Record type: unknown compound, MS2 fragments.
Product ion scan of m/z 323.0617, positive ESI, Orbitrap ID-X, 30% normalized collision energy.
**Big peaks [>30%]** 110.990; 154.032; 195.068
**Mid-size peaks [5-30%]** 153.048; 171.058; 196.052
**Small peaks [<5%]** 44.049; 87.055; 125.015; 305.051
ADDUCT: [M+H]+
FORMULA: C15H15ClN2O2S
NAME: N-(2-{[(4-chlorophenyl)acetyl]amino}ethyl)thiophene-2-carboxamide
SMILES: O=C(Cc1ccc(Cl)cc1)NCCNC(=O)c1cccs1
